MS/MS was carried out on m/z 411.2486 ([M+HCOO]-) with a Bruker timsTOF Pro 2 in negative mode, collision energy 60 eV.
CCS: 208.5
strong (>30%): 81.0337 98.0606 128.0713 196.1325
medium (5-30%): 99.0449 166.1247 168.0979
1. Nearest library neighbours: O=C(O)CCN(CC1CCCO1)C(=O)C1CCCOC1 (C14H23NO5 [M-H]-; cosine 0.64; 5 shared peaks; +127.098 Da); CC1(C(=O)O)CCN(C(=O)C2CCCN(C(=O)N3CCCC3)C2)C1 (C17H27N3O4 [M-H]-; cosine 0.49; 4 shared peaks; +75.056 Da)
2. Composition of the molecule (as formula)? C20H34N2O4
3. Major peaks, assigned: 128.0713 C6H10NO2-, 98.0606 C5H8NO-, 81.0337 C5H5O-
4. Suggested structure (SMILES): CC1CC(C(=O)NC(C)(C)C2CCN(C(=O)C3COC(C)C3)CC2)CO1
